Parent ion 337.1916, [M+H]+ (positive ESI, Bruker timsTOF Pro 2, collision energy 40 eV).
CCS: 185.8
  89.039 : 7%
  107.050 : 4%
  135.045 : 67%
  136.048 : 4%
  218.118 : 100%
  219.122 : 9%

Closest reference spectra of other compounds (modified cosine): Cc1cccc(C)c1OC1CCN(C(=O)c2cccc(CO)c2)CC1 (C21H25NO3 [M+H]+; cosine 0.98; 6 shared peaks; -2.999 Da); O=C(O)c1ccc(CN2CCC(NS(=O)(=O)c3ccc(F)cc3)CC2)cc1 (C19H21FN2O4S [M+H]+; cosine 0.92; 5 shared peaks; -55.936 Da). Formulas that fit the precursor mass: C21H24N2O2 (+1.6 ppm), C11H25FN8OS (-3.8 ppm), C15H26F2N2O4 (-5.2 ppm); 31 CHNOPSFCl formulas within 10 ppm. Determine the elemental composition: C21H24N2O2. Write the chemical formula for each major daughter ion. 218.118 C13H16NO2+; 135.045 C8H7O2+; 107.050 C7H7O+; 89.039 C7H5+. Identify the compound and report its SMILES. O=C(c1cccc(CO)c1)N1CCCC1CN1CCc2ccccc21. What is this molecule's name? (3-{2-[(2,3-dihydro-1H-indol-1-yl)methyl]pyrrolidine-1-carbonyl}phenyl)methanol.
